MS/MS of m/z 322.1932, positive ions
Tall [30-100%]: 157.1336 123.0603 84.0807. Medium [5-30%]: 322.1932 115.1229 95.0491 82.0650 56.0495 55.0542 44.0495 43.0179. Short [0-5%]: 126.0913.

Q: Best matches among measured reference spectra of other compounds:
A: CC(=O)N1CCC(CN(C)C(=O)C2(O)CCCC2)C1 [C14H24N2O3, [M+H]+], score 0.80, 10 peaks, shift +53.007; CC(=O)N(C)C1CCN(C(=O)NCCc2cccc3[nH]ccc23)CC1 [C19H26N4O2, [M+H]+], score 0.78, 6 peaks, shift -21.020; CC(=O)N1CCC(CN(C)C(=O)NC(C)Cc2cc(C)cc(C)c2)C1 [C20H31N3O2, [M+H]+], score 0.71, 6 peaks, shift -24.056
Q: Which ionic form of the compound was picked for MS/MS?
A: [M+H]+
Q: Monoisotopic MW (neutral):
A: 321.1853
Q: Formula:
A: C17H24FN3O2
Q: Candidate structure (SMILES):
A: CC(=O)N1CCC(CN(C)C(=O)NCc2ccc(F)c(C)c2)C1
Q: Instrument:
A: Orbitrap ID-X, MSn scans merged into one pseudo-MS2
Q: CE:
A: stepped or merged NCE 15/20/30/40/60
